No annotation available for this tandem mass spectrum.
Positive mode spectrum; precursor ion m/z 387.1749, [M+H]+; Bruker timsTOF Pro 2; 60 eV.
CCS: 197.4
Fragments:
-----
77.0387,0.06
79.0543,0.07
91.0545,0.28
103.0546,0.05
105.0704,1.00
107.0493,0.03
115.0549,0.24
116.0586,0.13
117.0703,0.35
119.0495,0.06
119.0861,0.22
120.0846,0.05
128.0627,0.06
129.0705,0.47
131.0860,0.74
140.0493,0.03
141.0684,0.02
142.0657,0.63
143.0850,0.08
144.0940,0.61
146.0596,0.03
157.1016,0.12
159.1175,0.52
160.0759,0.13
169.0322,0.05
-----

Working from [M+H]+: M = 387.1749 - 1.0073 = 386.1676 Da.
formula_candidates=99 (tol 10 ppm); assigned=C21H26N2O3S; error=+3.1 ppm; rdbe=10
Subformula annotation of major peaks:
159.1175 C12H15+, loss of C9H12N2O3S
144.0940 C11H12+, loss of C10H15N2O3S
142.0657 C10H8N+, loss of C11H19NO3S
131.0860 C10H11+, loss of C11H16N2O3S
129.0705 C10H9+, loss of C11H18N2O3S
117.0703 C9H9+, loss of C12H18N2O3S
105.0704 C8H9+, loss of C13H18N2O3S
In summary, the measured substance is C1(c2ccc(C)cc2)CC(C)N(C(=O)NCc2ccccc2S(C)(=O)=O)C1, of composition C21H26N2O3S.
The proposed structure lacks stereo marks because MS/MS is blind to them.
